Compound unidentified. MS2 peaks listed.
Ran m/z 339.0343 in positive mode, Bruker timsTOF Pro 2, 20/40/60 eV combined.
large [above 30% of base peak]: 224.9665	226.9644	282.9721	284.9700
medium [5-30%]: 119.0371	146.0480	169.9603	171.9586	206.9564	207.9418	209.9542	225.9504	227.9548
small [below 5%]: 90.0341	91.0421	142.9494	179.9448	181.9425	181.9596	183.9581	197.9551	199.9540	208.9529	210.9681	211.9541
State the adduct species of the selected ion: [M+H]+
Neutral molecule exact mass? 338.0266
Which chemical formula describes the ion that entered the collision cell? C14H16BrN2O3+
Which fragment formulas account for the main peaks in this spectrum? 282.9721 C10H8BrN2O3+; 224.9665 C8H6BrN2O+; 207.9418 C8H3BrNO+; 206.9564 C8H4BrN2+; 146.0480 C8H6N2O+
Interpret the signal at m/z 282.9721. C10H8BrN2O3+
NEUTRAL_LOSSES: C4H8 (butene) to 282.9721
Provide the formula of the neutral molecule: C14H15BrN2O3
Anyone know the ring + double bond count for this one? 8
Annotated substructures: ester, benzene ring, pyrimidine, aryl bromide
Output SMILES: CC(C)(C)OC(=O)Cn1cnc2ccc(Br)cc2c1=O
